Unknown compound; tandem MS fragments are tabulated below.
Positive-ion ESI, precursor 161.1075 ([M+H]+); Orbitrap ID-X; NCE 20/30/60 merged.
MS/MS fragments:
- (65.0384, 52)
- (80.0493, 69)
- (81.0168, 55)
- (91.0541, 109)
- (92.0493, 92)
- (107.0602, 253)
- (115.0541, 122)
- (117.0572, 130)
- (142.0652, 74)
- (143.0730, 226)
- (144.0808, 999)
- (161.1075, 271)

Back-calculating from [M+H]+, 161.1075 - 1.0073 yields a neutral mass of 160.1002 Da.
Within 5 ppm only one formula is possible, C10H12N2, with an error of +1.1 ppm and RDBE 6.
Explained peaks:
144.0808 C10H10N+, loss of ammonia (H3N)
143.0730 C10H9N+, loss of H4N
117.0572 C8H7N+, loss of C2H6N
115.0541 C9H7+, loss of CH6N2
107.0602 C6H7N2+, loss of C4H6
92.0493 C6H6N+, loss of C4H7N
91.0541 C7H7+, loss of C3H6N2
80.0493 C5H6N+, loss of C5H7N
65.0384 C5H5+, loss of C5H8N2
Fragment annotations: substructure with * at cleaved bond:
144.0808 *CC=CCC(*)c1cccnc1
143.0730 *CC=CCC(*)c1cccnc1
107.0602 *NC(*)c1cccnc1
92.0493 *C(*)c1cccnc1
Where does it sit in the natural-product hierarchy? Alkaloids / Nicotinic acid alkaloids
Producer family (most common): Solanaceae
Confirmed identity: Anatabine, C10H12N2, C1=CCC(c2cccnc2)NC1
